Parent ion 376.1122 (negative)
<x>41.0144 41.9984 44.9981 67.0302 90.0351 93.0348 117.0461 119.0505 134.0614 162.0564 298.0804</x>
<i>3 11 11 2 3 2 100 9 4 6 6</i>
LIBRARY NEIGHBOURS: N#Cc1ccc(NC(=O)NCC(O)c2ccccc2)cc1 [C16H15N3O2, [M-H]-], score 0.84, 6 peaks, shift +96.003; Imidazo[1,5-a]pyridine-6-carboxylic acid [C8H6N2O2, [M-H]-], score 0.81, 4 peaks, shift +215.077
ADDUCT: [M+HCOO]-
NEUTRAL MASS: 331.1132
FORMULA: C17H15F2N3O2
FRAGMENTS: 298.0804 C16H10F2N3O-; 162.0564 C9H8NO2-; 134.0614 C8H8NO-; 119.0505 C8H7O-; 117.0461 C7H5N2-; 41.9984 CNO-
GROUPS: amide, benzene ring, pyridine, imidazole
SMILES: CC(NC(=O)c1ccc2cncn2c1)c1cccc(OC(F)F)c1
INSTRUMENT: Orbitrap ID-X
COLLISION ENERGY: 60% (normalized)
